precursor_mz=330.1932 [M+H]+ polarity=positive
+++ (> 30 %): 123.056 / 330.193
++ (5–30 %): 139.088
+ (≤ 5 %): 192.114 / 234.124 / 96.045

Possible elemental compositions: C17H23N5O2 (+2.3 ppm), C14H27ClF3N3 (+4.1 ppm), C12H24ClN9 (+4.9 ppm), C9H28ClN9S (-5.4 ppm), C12H21F2N9 (-8.7 ppm); 27 CHNOPSFCl formulas within 10 ppm. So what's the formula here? C17H23N5O2. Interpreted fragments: 192.114 C10H14N3O+; 139.088 C7H11N2O+; 123.056 C6H7N2O+. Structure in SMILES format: Cc1nn(C)cc1C(=O)N1CCC(Oc2cccnc2N(C)C)C1. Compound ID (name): 3-{[1-(1,3-dimethyl-1H-pyrazole-4-carbonyl)pyrrolidin-3-yl]oxy}-N,N-dimethylpyridin-2-amine. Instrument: Bruker timsTOF Pro 2. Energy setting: 20/40/60 eV combined. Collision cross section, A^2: 174.7.
